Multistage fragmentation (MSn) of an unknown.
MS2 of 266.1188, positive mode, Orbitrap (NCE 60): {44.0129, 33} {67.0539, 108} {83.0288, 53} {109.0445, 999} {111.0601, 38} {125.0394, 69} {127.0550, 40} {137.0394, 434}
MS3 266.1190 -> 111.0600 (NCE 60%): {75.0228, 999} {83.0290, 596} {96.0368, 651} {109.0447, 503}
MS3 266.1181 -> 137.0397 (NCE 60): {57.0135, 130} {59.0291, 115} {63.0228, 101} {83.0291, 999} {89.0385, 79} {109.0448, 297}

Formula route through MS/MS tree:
C14H17FNO3+ -(C7H9NO3)-> C7H8F+
C14H17FNO3+ -(C6H11NO2)-> C8H6FO+
What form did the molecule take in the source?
[M+H]+
What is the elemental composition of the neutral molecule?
C14H16FNO3
SMILES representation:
Cc1ccc(F)cc1C(=O)NC1CCC(C(=O)O)C1
